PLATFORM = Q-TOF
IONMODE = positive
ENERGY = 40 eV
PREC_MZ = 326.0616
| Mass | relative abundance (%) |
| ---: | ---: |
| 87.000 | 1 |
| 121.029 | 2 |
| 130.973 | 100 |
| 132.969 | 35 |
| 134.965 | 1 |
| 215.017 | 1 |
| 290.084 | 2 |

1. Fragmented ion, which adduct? [M+H]+
2. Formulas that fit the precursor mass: C15H16ClNO3S (+1.2 ppm), C13H12F5NOS (-5.1 ppm), C9H18ClF2NO5S (-5.9 ppm); 83 CHNOPSFCl formulas within 10 ppm
3. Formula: C15H16ClNO3S
4. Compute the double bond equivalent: 8
5. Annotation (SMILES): CN(CCO)C(=O)c1ccc(OCc2ccc(Cl)s2)cc1
